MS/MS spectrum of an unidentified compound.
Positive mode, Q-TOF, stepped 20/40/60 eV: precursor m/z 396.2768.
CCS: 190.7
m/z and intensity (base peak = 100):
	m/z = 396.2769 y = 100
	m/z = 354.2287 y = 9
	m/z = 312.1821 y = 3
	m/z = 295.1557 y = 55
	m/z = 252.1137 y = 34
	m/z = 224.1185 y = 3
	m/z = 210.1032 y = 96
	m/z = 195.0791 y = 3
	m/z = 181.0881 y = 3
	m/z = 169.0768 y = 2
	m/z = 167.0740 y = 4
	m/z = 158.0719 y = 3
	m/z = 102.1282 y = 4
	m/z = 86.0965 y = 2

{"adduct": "[M+H]+", "formula": "C23H33N5O", "smiles": "Cc1nc2c3ccccc3nn2c(C)c1CCC(=O)NCCN(C(C)C)C(C)C"}
